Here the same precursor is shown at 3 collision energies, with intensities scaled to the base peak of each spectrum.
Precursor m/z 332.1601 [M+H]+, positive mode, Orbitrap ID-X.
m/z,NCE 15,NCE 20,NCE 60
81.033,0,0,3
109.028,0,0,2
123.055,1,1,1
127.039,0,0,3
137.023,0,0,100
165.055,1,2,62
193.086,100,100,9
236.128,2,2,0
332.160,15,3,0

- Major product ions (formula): 193.086 C11H13O3+, 165.055 C9H9O3+
- Which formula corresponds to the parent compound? C17H21N3O4
- Write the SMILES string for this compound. CCOc1ccc(C(=O)NCCn2ncccc2=O)cc1OCC
